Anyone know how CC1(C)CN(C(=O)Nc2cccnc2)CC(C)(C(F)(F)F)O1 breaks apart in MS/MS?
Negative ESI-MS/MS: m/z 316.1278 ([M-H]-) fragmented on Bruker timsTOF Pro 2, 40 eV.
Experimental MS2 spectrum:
126.0929/1.000 "C7H12NO-"
93.0459/0.146 "C5H5N2-"
68.9959/0.127 "CF3-"
131.0616/0.091
98.0416/0.081
124.0767/0.053 "C7H10NO-"
108.0820/0.049 "C7H10N-"
99.0827/0.024 "C6H11O-"
70.0299/0.022 "C3H4NO-"
Ion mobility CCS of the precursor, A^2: 169.6
